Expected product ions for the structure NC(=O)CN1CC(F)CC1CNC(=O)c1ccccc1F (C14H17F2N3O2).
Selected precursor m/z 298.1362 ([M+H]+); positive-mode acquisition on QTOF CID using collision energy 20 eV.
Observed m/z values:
strong (>30%): 253.1154 [C13H15F2N2O+] 298.1367 [C14H18F2N3O2+]
medium (5-30%): 159.0937 [C7H12FN2O+]
weak (<5%): 94.0656 [C6H8N+] 114.0719 [C6H9FN+] 123.0245 [C7H4FO+] 139.0871 [C7H11N2O+] 233.1094 278.1310 [C14H17FN3O2+]
